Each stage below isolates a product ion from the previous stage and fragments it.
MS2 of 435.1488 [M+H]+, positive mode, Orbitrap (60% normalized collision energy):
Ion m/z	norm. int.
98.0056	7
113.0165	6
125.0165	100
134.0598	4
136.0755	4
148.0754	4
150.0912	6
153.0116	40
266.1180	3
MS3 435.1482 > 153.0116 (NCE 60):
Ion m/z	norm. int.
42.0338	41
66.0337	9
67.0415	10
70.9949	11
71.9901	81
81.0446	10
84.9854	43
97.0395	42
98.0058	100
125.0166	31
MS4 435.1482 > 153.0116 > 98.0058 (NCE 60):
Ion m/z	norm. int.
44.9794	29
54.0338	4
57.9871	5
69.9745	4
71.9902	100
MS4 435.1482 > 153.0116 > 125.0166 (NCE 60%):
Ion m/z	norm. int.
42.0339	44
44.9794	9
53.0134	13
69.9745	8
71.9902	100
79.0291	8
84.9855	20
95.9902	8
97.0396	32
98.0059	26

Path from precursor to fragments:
C23H23N4O3S+ -(C17H18N2O2)-> C6H5N2OS+ -(C2HNO)-> C4H4NS+
C23H23N4O3S+ -(C17H18N2O2)-> C6H5N2OS+ -(CO)-> C5H5N2S+
Question: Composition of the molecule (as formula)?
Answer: C23H22N4O3S
Question: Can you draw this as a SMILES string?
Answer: COc1ccc(C2=NN(C(=O)CSc3ncccn3)C(c3ccc(OC)cc3)C2)cc1
